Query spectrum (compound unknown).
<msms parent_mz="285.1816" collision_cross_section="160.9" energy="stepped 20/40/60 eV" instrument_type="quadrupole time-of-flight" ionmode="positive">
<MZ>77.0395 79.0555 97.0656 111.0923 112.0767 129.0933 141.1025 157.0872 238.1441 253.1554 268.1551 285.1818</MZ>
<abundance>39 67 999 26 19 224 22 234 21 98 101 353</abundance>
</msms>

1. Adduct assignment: [M+H]+
2. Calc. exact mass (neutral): 284.1736
3. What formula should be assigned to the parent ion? C14H25N2O4+
4. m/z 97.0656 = C6H9O+
5. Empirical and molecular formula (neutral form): C14H24N2O4
6. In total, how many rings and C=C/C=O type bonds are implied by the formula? 4
7. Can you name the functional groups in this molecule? amide, methoxy, piperidine
8. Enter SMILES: COCC1(C(=O)N2CCCC(C(N)=O)C2)CCOCC1
9. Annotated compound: 1-[4-(methoxymethyl)oxane-4-carbonyl]piperidine-3-carboxamide
